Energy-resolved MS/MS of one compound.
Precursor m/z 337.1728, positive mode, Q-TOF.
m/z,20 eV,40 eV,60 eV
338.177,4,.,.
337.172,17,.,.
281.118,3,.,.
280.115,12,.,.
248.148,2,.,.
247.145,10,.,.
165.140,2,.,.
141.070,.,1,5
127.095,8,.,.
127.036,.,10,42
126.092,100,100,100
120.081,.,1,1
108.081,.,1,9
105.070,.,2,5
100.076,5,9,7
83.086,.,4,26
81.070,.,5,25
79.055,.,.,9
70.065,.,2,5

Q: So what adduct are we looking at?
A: [M+H]+
Q: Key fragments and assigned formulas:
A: 280.115 C15H16F2NO2+, 127.036 C7H5F2+, 126.092 C7H12NO+, 83.086 C6H11+, 81.070 C6H9+
Q: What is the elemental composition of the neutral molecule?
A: C18H22F2N2O2
Q: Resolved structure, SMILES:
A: O=C(Cc1cc(F)ccc1F)NC1CCCC(C(=O)NC2CC2)C1
